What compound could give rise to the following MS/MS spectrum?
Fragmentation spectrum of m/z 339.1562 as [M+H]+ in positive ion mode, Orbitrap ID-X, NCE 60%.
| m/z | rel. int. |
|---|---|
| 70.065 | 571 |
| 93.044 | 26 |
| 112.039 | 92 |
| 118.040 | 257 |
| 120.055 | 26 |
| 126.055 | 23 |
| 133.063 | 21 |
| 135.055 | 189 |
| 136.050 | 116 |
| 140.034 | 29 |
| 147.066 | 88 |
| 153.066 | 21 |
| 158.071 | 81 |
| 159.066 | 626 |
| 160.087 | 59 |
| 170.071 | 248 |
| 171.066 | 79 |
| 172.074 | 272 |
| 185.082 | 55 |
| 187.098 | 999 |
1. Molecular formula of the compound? C17H18N6O2
2. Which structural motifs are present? amide; aniline nitrogen; pyridine; pyrrolidine; pyrimidine
3. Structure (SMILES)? C1CC(Oc2ccnc(C(=O)NC)c2)CN1c1ncnc2[nH]ccc12
